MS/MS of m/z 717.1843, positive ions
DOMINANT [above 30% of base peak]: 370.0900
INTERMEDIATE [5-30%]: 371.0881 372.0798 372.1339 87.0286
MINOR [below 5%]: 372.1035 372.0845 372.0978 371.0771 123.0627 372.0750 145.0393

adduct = [2M+Na]+
formula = C13H21N3O4S2
groups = amide; methoxy; sulfonamide; thioether
smiles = COCCN(C1CCSC1)S(=O)(=O)c1cc(C(N)=O)n(C)c1
name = 4-[(2-methoxyethyl)(thiolan-3-yl)sulfamoyl]-1-methyl-1H-pyrrole-2-carboxamide
instrument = Bruker timsTOF Pro 2
collision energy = 60 eV
ccs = 261.1
